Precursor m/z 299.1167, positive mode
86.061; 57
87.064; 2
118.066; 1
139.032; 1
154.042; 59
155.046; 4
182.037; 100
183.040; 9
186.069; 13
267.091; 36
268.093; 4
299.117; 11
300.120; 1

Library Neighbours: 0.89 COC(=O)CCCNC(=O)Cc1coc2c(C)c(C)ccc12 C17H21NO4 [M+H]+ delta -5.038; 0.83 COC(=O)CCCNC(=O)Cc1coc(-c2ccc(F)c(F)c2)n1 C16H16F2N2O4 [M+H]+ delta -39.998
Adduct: [M+H]+
Candidate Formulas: C11H20ClFN2O4 (-0.5 ppm), C14H19ClN2O3 (+3.4 ppm), C9H19FN4O4S (-5.6 ppm), C15H14N4O3 (+9.5 ppm); 36 CHNOPSFCl formulas within 10 ppm
Formula: C14H19ClN2O3
Precursor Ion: C14H20ClN2O3+
Fragments: 267.091 C13H16ClN2O2+, 186.069 C9H13ClNO+, 182.037 C9H9ClNO+, 154.042 C8H9ClN+, 86.061 C4H8NO+
Neutral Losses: CH4O (methanol) to 267.091
Rdbe: 6
Name: N-[2-(2-chlorophenyl)-2-methoxyethyl]morpholine-3-carboxamide
Smiles: COC(CNC(=O)C1COCCN1)c1ccccc1Cl
Instrument: Bruker timsTOF Pro 2
Collision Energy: 20 eV
